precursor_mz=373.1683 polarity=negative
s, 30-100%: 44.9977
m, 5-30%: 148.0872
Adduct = [M+HCOO]-
Formula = C18H21FN4O
Smiles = O=C(NCc1ccc(F)cc1)N1C2CCC1CC(n1cccn1)C2
Instrument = Orbitrap ID-X
Collision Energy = NCE 60%
